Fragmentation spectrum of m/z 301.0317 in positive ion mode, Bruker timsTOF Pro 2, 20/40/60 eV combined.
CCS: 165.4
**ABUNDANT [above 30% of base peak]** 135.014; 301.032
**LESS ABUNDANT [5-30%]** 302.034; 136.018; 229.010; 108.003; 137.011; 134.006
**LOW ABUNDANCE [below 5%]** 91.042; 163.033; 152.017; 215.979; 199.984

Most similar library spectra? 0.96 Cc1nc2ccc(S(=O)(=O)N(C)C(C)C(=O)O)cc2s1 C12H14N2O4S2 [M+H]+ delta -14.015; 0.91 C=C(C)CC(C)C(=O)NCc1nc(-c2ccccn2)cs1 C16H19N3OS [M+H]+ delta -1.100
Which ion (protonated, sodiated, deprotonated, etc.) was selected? [M+H]+
Which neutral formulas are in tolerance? C7F4N10 (+0.2 ppm), C11H12N2O4S2 (+1.9 ppm), C11H7ClF2N4O2 (+6.2 ppm), C11H15ClF2OS2 (+7.8 ppm); 72 CHNOPSFCl formulas within 10 ppm
Chemical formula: C11H12N2O4S2
Best-matching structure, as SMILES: CC(C(=O)O)N(C)S(=O)(=O)c1ccc2ncsc2c1
What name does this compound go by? 2-(N-methyl-1,3-benzothiazole-6-sulfonamido)propanoic acid
